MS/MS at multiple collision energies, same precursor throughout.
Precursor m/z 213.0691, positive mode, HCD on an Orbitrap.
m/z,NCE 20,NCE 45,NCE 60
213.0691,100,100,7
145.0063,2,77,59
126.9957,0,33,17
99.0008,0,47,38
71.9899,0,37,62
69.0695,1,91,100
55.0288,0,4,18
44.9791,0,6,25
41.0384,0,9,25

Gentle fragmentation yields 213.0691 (C9H13N2O2S+) as the main ion, while stronger fragmentation makes 69.0695 (C5H9+) the main ion.
Which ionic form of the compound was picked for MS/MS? [M+H]+. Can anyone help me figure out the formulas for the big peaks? 145.0063 C4H5N2O2S+; 126.9957 C4H3N2OS+; 99.0008 C3H3N2S+; 69.0695 C5H9+; 41.0384 C3H5+. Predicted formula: C9H12N2O2S. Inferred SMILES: O=C(O)c1csc(NC2CCCC2)n1.
